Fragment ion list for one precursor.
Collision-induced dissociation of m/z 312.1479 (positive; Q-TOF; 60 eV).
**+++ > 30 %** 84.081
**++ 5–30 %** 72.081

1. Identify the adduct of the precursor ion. [M+H]+
2. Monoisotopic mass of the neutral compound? 311.1401
3. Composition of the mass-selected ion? C15H23ClN3O2+
4. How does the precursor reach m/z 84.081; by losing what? C10H13ClN2O2
5. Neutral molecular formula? C15H22ClN3O2
6. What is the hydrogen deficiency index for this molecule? 6
7. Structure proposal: CCCC(N)C(=O)N1CCCC(Oc2ccc(Cl)cn2)C1
